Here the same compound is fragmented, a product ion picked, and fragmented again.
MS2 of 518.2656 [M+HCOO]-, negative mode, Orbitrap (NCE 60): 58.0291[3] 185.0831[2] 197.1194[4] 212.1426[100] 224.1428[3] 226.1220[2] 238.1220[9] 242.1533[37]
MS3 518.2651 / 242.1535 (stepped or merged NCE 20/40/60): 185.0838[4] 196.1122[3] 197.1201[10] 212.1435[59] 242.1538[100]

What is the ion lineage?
C30H36N3O5-, minus C14H16N2O4 gives C16H20NO-
formula	C29H35N3O3
smiles	CCc1cccc2c3c([nH]c12)C(CC)(CC(=O)NCC1CC(=O)N(Cc2ccccc2)C1)OCC3
